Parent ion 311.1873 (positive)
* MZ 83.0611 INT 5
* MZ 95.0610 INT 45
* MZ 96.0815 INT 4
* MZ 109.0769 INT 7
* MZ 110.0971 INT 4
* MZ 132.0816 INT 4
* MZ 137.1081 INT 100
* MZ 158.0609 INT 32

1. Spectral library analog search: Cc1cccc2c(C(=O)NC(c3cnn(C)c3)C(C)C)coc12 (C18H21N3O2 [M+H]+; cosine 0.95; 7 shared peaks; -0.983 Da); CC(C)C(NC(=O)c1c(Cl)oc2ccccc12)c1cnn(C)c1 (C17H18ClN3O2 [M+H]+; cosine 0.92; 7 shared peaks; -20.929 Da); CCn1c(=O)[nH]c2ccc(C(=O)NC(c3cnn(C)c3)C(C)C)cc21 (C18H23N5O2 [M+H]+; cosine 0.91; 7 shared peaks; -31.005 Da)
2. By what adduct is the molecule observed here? [M+H]+
3. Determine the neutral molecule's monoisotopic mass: 310.1794
4. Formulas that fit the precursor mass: C15H23FN4O2 (-1.5 ppm), C18H22N4O (+2.1 ppm), C15H28F2O2S (+7.1 ppm), C14H28ClFN2O2 (-7.4 ppm); 24 CHNOPSFCl formulas within 10 ppm
5. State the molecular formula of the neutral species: C18H22N4O
6. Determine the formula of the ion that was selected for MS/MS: C18H23N4O+
7. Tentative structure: n1(C)cc(C(=O)NC(c2cnn(C)c2)C(C)C)c2ccccc21
8. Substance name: 1-methyl-N-[2-methyl-1-(1-methyl-1H-pyrazol-4-yl)propyl]-1H-indole-3-carboxamide
9. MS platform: Bruker timsTOF Pro 2
10. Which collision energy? 40 eV
11. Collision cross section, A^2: 177.4
